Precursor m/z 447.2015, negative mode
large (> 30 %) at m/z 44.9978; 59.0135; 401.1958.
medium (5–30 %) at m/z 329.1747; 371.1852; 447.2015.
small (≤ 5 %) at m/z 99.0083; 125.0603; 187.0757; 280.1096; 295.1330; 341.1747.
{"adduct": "[M+HCOO]-", "formula": "C23H30O6", "precursor_ion": "C24H31O8-", "class": "Steroids and steroid derivatives / Pregnane steroids", "groups": "ester; ketone; alcohol; steroid-type tetracycle", "name": "prednisolone acetate", "smiles": "CC(=O)OCC(=O)C1(O)CCC2C3CCC4=CC(=O)C=CC4(C)C3C(O)CC21C", "reported_from": "Rehmannia glutinosa", "instrument": "Orbitrap ID-X, MSn scans merged into one pseudo-MS2", "collision_energy": "stepped or merged NCE 15/20/40/60"}
